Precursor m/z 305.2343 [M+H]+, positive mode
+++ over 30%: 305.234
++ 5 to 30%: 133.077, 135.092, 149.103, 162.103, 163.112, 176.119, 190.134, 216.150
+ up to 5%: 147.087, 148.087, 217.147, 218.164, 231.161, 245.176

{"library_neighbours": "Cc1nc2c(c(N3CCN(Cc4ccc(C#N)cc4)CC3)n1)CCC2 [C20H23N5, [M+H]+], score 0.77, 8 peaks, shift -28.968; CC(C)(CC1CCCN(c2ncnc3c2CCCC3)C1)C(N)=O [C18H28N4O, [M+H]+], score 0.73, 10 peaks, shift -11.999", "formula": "C17H28N4O", "precursor_ion": "C17H29N4O+", "fragments": "190.134 C11H16N3+; 176.119 C10H14N3+; 162.103 C9H12N3+", "smiles": "Cc1cc(N2CCN(CC(C)(C)O)C(C)C2)nc(C2CC2)n1", "name": "1-[4-(2-cyclopropyl-6-methylpyrimidin-4-yl)-2-methylpiperazin-1-yl]-2-methylpropan-2-ol", "instrument": "Bruker timsTOF Pro 2", "collision_energy": "stepped 20/40/60 eV", "ccs": "180.9"}
